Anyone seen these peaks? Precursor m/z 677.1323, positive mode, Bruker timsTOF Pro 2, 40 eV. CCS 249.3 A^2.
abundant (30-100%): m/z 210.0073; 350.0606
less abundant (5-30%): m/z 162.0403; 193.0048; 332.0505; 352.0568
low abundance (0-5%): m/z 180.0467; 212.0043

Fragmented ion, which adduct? [2M+Na]+. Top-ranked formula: C13H17N3O3S2. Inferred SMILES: S(=O)(CC(=O)Nc1cc(C)on1)Cc1csc(CCC)n1. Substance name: N-(5-methyl-1,2-oxazol-3-yl)-2-[(2-propyl-1,3-thiazol-4-yl)methanesulfinyl]acetamide.
